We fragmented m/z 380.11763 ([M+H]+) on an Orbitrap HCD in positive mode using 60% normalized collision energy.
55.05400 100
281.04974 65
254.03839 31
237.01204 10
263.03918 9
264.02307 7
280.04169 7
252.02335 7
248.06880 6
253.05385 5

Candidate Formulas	C19H17N5O2S (+0.2 ppm), C14H20F3N5S2 (-2.3 ppm), C13H23Cl2N7S (-2.4 ppm), C17H22N3O3PS (-4.2 ppm), C12H21ClF3N3O5 (-4.8 ppm); 59 CHNOPSFCl formulas within 5 ppm
Formula	C19H17N5O2S
Precursor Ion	C19H18N5O2S+
Class	Organoheterocyclic compounds > Pyridines and derivatives > Phenylpyridines
Name	BAY 60-6583
Smiles	N#Cc1c(N)nc(SCC(N)=O)c(C#N)c1-c1ccc(OCC2CC2)cc1
